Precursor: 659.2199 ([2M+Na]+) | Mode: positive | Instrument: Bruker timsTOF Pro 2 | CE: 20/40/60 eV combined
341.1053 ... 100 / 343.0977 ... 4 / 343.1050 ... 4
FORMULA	C15H18N4O2S
